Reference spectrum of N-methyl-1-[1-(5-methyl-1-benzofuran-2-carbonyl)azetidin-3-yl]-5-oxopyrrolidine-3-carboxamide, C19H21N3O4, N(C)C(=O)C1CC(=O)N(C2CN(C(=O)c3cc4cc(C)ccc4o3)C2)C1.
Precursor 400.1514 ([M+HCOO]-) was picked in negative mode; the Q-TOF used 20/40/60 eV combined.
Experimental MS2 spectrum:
84.0461  11 = C4H6NO-
112.0399  100 = C5H6NO2-
131.0500  2 = C9H7O-
354.1473  7 = C19H20N3O4-
400.1499  2
